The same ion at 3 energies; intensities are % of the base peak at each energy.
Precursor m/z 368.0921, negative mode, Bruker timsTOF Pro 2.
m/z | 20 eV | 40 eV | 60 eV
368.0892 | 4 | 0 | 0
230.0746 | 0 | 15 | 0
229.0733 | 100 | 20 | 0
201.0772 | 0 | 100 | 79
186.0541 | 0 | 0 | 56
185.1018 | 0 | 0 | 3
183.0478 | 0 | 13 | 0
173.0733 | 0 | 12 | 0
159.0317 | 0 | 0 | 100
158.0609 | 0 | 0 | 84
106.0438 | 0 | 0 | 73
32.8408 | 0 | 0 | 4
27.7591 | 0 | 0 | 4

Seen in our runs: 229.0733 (C11H9N4O2-) tops the low-energy scan, 159.0317 (C7H3N4O-) tops the high-energy scan.
{"adduct": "[M-H]-", "formula": "C18H16ClN5O2", "name": "1-(2-chlorophenyl)-N-{3-methyl-1H-pyrazolo[3,4-b]pyridin-5-yl}-5-oxopyrrolidine-3-carboxamide", "smiles": "Cc1n[nH]c2ncc(NC(=O)C3CC(=O)N(c4ccccc4Cl)C3)cc12"}
